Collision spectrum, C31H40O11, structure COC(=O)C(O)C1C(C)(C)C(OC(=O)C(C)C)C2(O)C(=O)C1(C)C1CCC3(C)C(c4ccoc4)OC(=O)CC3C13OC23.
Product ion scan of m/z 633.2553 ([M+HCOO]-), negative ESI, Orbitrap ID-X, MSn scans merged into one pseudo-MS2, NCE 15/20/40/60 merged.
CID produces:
67.0188 103
87.0447 877
121.0658 102
133.0659 118
147.0814 115
155.0711 285
171.0814 100
173.0606 118
175.0762 411
189.0917 201
191.1073 168
201.0917 99
202.0992 88
215.1068 182
323.1635 96
327.1208 269
395.1841 999
467.1702 457
499.1967 237
